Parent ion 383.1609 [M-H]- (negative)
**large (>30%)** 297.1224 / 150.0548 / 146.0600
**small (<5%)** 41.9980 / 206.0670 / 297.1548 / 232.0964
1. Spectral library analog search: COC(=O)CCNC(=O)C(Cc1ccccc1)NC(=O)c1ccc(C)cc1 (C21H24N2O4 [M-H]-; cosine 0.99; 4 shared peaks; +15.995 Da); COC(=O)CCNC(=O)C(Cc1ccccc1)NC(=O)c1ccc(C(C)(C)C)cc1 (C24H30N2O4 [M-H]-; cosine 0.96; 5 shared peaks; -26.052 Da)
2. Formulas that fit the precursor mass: C18H28ClF3O3 (+0.7 ppm), C21H24N2O5 (-0.9 ppm), C16H25ClN6O3 (+1.3 ppm), C27H22F2 (-2.0 ppm), C17H31F2O3PS (-4.6 ppm); 42 CHNOPSFCl formulas within 5 ppm
3. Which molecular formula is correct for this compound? C21H24N2O5
4. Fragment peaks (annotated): 41.9980 CNO-
5. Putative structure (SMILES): COC(=O)CCNC(=O)C(Cc1ccccc1)NC(=O)c1ccc(OC)cc1
6. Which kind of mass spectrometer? Orbitrap ID-X
7. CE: NCE 20
